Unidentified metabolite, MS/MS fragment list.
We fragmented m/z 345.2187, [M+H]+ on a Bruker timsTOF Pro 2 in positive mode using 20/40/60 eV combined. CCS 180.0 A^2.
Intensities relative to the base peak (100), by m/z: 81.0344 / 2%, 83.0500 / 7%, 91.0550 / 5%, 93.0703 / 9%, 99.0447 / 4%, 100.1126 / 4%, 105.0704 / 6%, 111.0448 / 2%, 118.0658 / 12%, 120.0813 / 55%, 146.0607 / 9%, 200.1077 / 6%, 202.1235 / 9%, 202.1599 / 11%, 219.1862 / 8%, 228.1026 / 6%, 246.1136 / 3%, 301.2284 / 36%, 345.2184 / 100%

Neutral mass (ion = [M+H]+): 345.2187 - 1.0073 = 344.2114 Da.
Considering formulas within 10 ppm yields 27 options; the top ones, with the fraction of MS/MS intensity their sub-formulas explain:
C20H28N2O3 +4.2 ppm, 99%
C18H30F2N2S +4.8 ppm, 58%
C15H26F2N6O -6.4 ppm, 60%
C14H29N6O2P +7.2 ppm, 83%
C13H25FN8O2 +8.6 ppm, 86%
Chosen: C20H28N2O3. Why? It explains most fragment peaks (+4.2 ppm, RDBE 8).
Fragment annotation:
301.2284 C19H29N2O+, loss of carbon dioxide (CO2)
202.1599 C14H20N+, loss of C6H9NO3
202.1235 C13H16NO+, loss of C7H13NO2
146.0607 C9H8NO+, loss of C11H21NO2
120.0813 C8H10N+, loss of C12H19NO3
118.0658 C8H8N+, loss of C12H21NO3
93.0703 C7H9+, loss of C13H20N2O3
Taken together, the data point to 1-[({2-[(2-methylpiperidin-1-yl)methyl]phenyl}methyl)carbamoyl]cyclobutane-1-carboxylic acid (C20H28N2O3; CC1CCCCN1Cc1ccccc1CNC(=O)C1(C(=O)O)CCC1).
